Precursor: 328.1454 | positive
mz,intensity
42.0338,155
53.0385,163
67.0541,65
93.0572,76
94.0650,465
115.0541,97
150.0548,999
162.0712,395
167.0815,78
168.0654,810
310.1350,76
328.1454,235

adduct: [M+H]+
formula: C18H18FN3O2
precursor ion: C18H19FN3O2+
smiles: Cc1cc(C)c(C(=O)NCCc2c[nH]c3ccc(F)cc23)c(=O)[nH]1
instrument: Orbitrap ID-X, MSn scans merged into one pseudo-MS2
collision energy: NCE 20/30/40/60 merged
